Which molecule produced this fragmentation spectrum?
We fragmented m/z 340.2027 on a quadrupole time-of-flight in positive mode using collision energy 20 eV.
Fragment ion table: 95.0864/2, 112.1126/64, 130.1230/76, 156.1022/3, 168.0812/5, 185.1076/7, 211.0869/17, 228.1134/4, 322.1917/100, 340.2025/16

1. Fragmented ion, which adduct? [M+H]+
2. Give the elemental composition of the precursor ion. C20H26N3O2+
3. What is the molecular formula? C20H25N3O2
4. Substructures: alcohol; urea; benzene ring; pyridine; pyrrolidine
5. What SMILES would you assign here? CC(C)(O)C1CCCN1C(=O)NCc1cccc(-c2ccccn2)c1
